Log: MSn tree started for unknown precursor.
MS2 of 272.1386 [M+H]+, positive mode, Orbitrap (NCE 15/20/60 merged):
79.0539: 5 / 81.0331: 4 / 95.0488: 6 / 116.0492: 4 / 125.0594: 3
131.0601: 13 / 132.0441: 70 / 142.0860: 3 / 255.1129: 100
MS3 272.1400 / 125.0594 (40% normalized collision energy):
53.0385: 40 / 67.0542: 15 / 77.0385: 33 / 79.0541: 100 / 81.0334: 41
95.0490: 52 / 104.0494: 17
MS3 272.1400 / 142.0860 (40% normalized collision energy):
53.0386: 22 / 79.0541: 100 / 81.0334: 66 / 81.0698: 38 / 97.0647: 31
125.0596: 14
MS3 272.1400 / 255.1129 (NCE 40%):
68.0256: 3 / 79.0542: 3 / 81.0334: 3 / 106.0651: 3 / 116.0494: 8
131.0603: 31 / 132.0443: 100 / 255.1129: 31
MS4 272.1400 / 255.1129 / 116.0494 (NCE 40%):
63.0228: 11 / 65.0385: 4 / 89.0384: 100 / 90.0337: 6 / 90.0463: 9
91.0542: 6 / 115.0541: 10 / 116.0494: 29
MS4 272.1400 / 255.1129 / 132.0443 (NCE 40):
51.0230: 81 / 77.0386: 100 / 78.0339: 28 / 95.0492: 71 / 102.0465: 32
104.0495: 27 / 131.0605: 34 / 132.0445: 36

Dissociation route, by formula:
C15H18N3O2+, minus H3N gives C15H15N2O2+, minus C7H9NO gives C8H6NO+
{"formula": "C15H17N3O2", "smiles": "NCc1ccc(-c2noc(C3CC4CCC3O4)n2)cc1"}
